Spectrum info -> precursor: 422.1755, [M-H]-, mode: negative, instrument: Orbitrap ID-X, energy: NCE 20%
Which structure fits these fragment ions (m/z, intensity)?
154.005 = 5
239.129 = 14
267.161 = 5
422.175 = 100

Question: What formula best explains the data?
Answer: C23H26ClN5O
Question: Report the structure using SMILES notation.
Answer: O=C(c1ccccc1Cl)N1CCC2(CC1)Nc1cccnc1N=C2NC1CCCC1
Question: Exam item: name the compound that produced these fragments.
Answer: 1-(2-CHLOROBENZOYL)-N-CYCLOPENTYL-1'H-SPIRO[PIPERIDINE-4,2'-PYRIDO[2,3-B]PYRAZIN]-3'-AMINE
